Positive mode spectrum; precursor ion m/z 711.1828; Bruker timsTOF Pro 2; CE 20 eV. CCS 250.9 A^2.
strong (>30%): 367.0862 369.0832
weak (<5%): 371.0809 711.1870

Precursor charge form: [2M+Na]+. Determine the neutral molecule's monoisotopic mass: 344.0961. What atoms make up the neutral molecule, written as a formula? C15H21ClN2O3S.
